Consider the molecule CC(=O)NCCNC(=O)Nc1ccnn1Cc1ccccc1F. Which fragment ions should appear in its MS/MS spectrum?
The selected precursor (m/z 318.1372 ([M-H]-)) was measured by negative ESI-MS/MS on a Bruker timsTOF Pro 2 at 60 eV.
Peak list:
101.0722,2.4[C4H9N2O-]  116.0507,38.5  117.0463,4.1  117.0490,2.9  140.0512,100.0  141.0451,5.6  142.0666,61.6[C10H8N-]  168.0566,27.4[C10H6N3-]  170.0674,2.5  170.0730,9.5
